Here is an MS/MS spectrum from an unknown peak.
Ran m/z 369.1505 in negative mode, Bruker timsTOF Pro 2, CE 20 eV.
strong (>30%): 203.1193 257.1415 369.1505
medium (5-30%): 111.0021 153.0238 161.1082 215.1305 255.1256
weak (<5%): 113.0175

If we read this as [M-H]-, the neutral should be 369.1505 + 1.0073 = 370.1578 Da.
84 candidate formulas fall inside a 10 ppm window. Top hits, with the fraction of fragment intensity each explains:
C19H28Cl2N2O -0.2 ppm, 100%
C15H31O6PS -0.3 ppm, 100%
C12H21F3N6O4 +0.4 ppm, 100%
C18H22N6OS +0.5 ppm, 100%
Tie-break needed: C18H22N6OS = C19H28Cl2N2O on fragment coverage. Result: C18H22N6OS (+0.5 ppm, RDBE 11).
Consistent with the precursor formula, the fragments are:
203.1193 C12H15N2O-, loss of C6H6N4S
161.1082 C10H13N2-, loss of C8H8N4OS
153.0238 C5H5N4S-, loss of C13H16N2O
The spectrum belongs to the C18H22N6OS compound Cc1cn2nc(NCCC(=O)N3CCN(c4ccccc4)CC3)sc2n1.
